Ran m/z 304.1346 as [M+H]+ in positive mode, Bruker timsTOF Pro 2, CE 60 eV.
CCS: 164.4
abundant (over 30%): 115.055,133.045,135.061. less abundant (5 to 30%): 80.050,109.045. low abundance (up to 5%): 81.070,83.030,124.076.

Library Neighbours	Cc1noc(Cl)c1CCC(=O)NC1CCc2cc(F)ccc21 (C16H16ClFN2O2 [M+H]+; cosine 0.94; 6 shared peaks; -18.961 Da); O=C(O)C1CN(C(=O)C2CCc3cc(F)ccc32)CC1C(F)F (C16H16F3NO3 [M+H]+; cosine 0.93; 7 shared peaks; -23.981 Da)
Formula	C17H18FNO3
Precursor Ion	C17H19FNO3+
Diagnostic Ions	109.045 = fluorobenzyl
Name	7-(5-fluoro-2,3-dihydro-1H-indene-1-carbonyl)-7-azabicyclo[2.2.1]heptane-2-carboxylic acid
Smiles	O=C(O)C1CC2CCC1N2C(=O)C1CCc2cc(F)ccc21
